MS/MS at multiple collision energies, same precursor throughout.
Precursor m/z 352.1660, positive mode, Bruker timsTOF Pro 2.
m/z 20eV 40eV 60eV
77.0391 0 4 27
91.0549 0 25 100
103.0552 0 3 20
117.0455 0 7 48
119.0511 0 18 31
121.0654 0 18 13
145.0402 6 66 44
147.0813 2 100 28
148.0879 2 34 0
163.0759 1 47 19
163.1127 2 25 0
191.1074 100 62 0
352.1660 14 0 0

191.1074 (C12H15O2+) is most intense at low collision energy but is overtaken by 91.0549 (C7H7+) at high collision energy.
{"adduct": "[M+H]+", "fragments": "191.1074 C12H15O2+, 163.1127 C11H15O+, 163.0759 C10H11O2+, 147.0813 C10H11O+, 145.0402 C8H5N2O+, 121.0654 C8H9O+, 119.0511 C8H7O+, 117.0455 C7H5N2+", "formula": "C20H21N3O3", "smiles": "C(=O)(NCc1cc2c(cc1OCC)CC(C)O2)c1ccc2[nH]cnc2c1", "name": "N-[(5-ethoxy-2-methyl-2,3-dihydro-1-benzofuran-6-yl)methyl]-1H-1,3-benzodiazole-5-carboxamide"}
